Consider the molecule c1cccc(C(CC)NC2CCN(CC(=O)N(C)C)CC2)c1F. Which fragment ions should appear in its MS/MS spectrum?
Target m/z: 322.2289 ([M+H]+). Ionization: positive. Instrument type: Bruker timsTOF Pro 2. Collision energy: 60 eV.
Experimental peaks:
ABUNDANT, above 30% of base peak: m/z 109.0453 [C7H6F+]
LESS ABUNDANT, 5-30%: m/z 96.0810 [C6H10N+]	83.0299
Ion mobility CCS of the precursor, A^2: 175.8
